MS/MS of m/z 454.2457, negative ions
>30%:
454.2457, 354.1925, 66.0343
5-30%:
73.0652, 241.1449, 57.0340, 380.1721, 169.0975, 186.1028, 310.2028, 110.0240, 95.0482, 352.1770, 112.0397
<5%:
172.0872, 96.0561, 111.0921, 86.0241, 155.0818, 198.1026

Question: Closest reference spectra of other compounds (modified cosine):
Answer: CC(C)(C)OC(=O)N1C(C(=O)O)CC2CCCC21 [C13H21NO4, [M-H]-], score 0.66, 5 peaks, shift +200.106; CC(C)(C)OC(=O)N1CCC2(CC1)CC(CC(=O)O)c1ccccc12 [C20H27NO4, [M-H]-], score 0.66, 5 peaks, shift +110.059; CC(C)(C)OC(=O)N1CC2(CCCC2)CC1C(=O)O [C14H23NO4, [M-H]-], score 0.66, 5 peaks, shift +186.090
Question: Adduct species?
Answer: [M-H]-
Question: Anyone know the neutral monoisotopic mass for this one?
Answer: 455.2533
Question: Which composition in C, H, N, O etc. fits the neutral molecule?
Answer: C24H33N5O4
Question: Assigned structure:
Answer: C1CN(C2CC(C(=O)O)N(C(=O)OC(C)(C)C)C2)CCN1c1cc(C)nn1-c1ccccc1
Question: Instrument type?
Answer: Orbitrap ID-X
Question: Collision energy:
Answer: stepped or merged NCE 20/45/60
